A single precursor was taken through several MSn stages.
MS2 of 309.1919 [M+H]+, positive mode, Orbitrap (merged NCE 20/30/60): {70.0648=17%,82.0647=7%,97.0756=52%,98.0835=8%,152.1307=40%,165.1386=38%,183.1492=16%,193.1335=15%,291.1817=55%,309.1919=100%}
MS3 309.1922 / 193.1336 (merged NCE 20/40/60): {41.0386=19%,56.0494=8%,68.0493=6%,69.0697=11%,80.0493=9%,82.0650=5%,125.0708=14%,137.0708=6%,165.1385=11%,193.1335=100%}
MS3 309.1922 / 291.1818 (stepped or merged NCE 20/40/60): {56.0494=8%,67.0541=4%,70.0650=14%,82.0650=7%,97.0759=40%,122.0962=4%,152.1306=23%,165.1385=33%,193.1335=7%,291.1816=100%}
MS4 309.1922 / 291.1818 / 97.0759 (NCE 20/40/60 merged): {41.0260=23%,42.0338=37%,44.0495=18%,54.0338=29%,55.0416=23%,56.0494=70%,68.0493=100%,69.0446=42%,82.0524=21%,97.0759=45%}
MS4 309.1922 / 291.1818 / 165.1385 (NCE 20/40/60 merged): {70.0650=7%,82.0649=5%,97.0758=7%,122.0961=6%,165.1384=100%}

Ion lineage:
C15H25N4O3+, minus C4H8N2O2 gives C11H17N2O+
C15H25N4O3+, minus H2O gives C15H23N4O2+, minus C10H14N2O2 gives C5H9N2+
C15H25N4O3+, minus H2O gives C15H23N4O2+, minus C5H6N2O2 gives C10H17N2+
{"formula": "C15H24N4O3", "smiles": "Cc1cc(NC(=O)CN2CCN(CC(O)C3CC3)CC2)no1"}
